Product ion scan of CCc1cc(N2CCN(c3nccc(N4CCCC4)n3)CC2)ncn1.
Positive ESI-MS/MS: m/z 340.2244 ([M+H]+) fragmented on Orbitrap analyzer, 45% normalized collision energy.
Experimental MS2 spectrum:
122.0596:3 145.0758:4[C9H9N2+] 150.1023:82[C8H12N3+] 176.1181:13[C10H14N3+] 191.1288:100[C10H15N4+] 217.1446:100[C12H17N4+] 218.1400:5[C11H16N5+] 340.2238:17[C18H26N7+]
